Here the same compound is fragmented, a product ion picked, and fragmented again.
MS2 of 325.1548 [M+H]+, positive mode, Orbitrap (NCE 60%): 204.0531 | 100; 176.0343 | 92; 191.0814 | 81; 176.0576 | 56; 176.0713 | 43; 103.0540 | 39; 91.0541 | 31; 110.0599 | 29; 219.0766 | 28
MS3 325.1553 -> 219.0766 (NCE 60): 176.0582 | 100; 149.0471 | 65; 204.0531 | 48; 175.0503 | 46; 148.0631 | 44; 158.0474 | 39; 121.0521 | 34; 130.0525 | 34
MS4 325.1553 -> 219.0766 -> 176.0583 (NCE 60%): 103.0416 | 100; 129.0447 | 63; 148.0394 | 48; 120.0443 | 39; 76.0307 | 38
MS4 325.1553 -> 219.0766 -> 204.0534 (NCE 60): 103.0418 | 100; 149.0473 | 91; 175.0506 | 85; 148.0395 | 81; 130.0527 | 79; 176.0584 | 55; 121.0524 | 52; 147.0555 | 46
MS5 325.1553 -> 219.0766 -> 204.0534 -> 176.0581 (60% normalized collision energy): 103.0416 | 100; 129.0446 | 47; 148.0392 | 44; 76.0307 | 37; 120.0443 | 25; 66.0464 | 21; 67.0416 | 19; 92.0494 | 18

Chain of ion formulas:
C19H21N2O3+ -(C8H10)-> C11H11N2O3+ -(C2H3O)-> C9H8N2O2+
C19H21N2O3+ -(C8H10)-> C11H11N2O3+ -(CH3)-> C10H8N2O3+ -(CO)-> C9H8N2O2+
{"formula": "C19H20N2O3", "smiles": "COc1ccc2c(c1OC)C(C)=NC(Cc1ccccc1)C(=O)N2"}
